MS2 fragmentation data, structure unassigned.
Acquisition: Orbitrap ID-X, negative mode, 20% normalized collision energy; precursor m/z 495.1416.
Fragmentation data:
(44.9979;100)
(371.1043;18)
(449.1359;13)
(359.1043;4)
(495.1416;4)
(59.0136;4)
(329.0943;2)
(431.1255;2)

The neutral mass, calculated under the [M+HCOO]- assumption, is 495.1416 - 44.9982 = 450.1434 Da.
Q: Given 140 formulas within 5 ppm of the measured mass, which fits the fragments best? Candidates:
C17H19F5N6O3 -1.1 ppm, 100%
C12H25F2N6O8P -1.2 ppm, 100%
C25H18N6O3 -1.4 ppm, 100%
C23H27ClO7 -2.5 ppm, 100%
The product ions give C23H27ClO7 and C25H18N6O3 the same support; formula: C23H27ClO7 (-2.5 ppm, RDBE 10).
What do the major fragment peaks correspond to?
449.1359 C23H26ClO7-, loss of formic acid from the adduct (CH2O2)
371.1043 C21H20ClO4-, loss of C3H8O5
359.1043 C20H20ClO4-, loss of C4H8O5
59.0136 C2H3O2-, loss of C22H25ClO7
State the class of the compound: Organic oxygen compounds > Organooxygen compounds > Carbohydrates and carbohydrate conjugates
Verdict: Empagliflozin, formula C23H27ClO7, SMILES OCC1OC(c2ccc(Cl)c(Cc3ccc(OC4CCOC4)cc3)c2)C(O)C(O)C1O.
